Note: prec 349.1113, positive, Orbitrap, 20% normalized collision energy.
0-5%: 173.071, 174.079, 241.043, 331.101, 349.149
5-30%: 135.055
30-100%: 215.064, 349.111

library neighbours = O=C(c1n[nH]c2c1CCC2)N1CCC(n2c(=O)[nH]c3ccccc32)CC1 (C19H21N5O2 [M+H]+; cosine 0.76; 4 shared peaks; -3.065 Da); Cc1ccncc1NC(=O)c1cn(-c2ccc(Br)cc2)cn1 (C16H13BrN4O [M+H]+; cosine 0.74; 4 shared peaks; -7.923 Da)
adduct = [M+H]+
neutral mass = 348.1045
formula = C19H16N4OS
precursor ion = C19H17N4OS+
fragments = 215.064 C12H11N2S+; 135.055 C7H7N2O+
name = SDCCGSBI-0133601.P001
smiles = Cc1ccnc(NC(=O)c2sc3nc(-c4ccccc4)cn3c2C)c1
